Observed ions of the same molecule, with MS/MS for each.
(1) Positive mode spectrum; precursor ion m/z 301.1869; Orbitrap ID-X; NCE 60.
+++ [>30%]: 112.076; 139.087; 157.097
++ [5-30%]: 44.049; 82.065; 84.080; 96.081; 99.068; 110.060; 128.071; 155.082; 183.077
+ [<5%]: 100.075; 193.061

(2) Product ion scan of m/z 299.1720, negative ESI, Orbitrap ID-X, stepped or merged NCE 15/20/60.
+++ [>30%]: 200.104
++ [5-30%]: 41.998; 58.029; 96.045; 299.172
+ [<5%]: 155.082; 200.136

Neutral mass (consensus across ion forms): 300.1796 from 301.1869 as [M+H]+, 300.1793 from 299.1720 as [M-H]-
formula: C13H24N4O4
fragments: from the [M+H]+ precursor, 157.097 C7H13N2O2+, 139.087 C7H11N2O+, 112.076 C6H10NO+, 96.081 C6H10N+, 82.065 C5H8N+
smiles: C(CCC)NC(=O)NC(=O)CN1CCCC(O)(C(N)=O)C1
